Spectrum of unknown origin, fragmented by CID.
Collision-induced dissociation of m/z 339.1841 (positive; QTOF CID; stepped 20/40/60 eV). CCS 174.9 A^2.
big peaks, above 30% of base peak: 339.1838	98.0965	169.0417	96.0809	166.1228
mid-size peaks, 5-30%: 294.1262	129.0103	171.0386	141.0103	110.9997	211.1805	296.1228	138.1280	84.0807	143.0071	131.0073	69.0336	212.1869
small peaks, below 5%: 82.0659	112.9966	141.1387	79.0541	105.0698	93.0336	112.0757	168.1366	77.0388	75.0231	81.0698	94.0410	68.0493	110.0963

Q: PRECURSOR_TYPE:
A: [M+H]+
Q: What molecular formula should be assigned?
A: C18H27ClN2O2
Q: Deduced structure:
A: CN(C)C1CCCN(C(=O)C(C)(C)Oc2cccc(Cl)c2)CC1
